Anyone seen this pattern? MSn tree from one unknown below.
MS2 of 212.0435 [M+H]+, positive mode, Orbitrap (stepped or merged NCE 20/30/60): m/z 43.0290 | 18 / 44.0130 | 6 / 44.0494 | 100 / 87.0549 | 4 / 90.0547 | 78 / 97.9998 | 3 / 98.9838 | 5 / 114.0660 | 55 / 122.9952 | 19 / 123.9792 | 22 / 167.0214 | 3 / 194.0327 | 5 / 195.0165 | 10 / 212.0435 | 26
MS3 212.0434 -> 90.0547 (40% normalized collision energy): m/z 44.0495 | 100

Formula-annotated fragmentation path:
C4H11N3O5P+ -(CH3N2O3P)-> C3H8NO2+
1. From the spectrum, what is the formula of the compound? C4H10N3O5P
2. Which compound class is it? Organic acids and derivatives > Carboxylic acids and derivatives > Amino acids, peptides, and analogues
3. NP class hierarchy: Amino acids and Peptides; Small peptides; Aminoacids
4. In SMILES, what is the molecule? O=P(O)(O)N=C(N)N(C)CC(=O)O
5. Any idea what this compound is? Phosphocreatine
6. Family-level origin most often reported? Hominidae
